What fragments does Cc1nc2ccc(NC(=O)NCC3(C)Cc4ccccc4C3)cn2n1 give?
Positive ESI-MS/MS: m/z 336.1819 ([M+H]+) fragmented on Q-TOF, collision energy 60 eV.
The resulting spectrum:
m/z:81.0452 | rel:5 | annotation:C4H5N2+
m/z:106.0404 | rel:12
m/z:107.0243 | rel:10
m/z:108.0562 | rel:7
m/z:119.0243 | rel:13
m/z:134.0355 | rel:12
m/z:149.0829 | rel:7 | annotation:C7H9N4+
m/z:175.0620 | rel:100 | annotation:C8H7N4O+
